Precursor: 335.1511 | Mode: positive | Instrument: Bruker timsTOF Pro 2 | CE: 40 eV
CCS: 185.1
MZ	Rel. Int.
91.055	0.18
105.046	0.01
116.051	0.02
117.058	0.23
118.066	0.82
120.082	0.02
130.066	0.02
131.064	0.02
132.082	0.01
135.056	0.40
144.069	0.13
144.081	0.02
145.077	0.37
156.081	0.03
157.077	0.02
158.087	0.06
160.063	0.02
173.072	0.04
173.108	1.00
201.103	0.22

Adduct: [M+H]+
Formula: C19H18N4O2
Smiles: O=C1CC(Nc2nc3ccccc3o2)C(c2cccnc2)N1C1CC1
Name: (4R,5S)-4-[(1,3-benzoxazol-2-yl)amino]-1-cyclopropyl-5-(pyridin-3-yl)pyrrolidin-2-one
